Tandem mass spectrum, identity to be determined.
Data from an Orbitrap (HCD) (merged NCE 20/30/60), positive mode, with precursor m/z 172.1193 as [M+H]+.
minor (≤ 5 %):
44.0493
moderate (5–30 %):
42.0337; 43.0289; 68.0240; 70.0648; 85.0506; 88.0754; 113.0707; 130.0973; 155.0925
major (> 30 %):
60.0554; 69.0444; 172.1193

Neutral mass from [M+H]+: 172.1193 - 1.0073 = 171.1120 Da.
Within 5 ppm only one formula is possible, C6H13N5O, with an error of +0.1 ppm and RDBE 3.
Fragment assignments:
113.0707 C5H9N2O+, loss of CH5N3
88.0754 C4H10NO+, loss of C2H4N4
85.0506 C2H5N4+, loss of morpholine (C4H9NO)
69.0444 C3H5N2+, loss of C3H9N3O
68.0240 C2H2N3+, loss of C4H12N2O
60.0554 CH6N3+, loss of C5H8N2O
43.0289 CH3N2+, loss of C5H11N3O
The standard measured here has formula C6H13N5O and structure N=C(N=C(N)N)N1CCOCC1.
Compound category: Organonitrogen compounds / Guanidines
